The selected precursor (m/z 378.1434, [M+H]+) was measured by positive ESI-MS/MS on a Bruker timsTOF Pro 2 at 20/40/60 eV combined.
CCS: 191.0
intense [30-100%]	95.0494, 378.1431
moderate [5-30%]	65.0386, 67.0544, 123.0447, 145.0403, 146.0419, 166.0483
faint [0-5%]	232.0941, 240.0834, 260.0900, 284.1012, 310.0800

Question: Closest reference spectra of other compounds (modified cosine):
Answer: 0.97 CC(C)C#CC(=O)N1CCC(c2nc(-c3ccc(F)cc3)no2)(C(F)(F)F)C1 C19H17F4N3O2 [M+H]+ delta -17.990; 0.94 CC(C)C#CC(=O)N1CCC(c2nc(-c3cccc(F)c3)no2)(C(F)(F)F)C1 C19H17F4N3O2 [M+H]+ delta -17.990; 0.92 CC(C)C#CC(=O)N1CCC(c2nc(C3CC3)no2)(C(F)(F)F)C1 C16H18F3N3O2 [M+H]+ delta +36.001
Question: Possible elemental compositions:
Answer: C14H16FN9O3 (+0.3 ppm), C18H23ClF3NO2 (-2.2 ppm), C19H18F3N3O2 (+2.7 ppm), C13H29ClFN3O2S2 (-3.3 ppm), C14H19ClF3N7 (+5.0 ppm); 104 CHNOPSFCl formulas within 10 ppm
Question: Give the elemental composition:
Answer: C19H18F3N3O2
Question: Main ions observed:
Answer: 166.0483 C6H7F3NO+; 95.0494 C6H7O+; 67.0544 C5H7+
Question: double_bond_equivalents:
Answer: 11
Question: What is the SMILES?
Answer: CC(C)C#CC(=O)N1CCC(c2nc(-c3ccccc3)no2)(C(F)(F)F)C1
